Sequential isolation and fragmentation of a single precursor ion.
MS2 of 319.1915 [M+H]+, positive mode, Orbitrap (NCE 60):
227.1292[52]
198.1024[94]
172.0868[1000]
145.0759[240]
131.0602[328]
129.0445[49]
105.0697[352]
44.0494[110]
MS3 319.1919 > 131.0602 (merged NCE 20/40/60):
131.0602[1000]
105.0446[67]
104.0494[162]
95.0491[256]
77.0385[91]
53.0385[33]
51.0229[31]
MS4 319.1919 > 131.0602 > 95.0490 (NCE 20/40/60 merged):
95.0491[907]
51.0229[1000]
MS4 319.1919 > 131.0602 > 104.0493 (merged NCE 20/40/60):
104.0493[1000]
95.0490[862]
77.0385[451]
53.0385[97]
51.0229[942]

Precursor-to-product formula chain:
C20H23N4+ -(C12H16N2)-> C8H7N2+ -(CHN)-> C7H6N+
- Predicted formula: C20H22N4
- Structure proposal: c1cccc(CCN2CCN(c3ncnc4ccccc34)CC2)c1
- Title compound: 4-[4-(2-phenylethyl)piperazin-1-yl]quinazoline
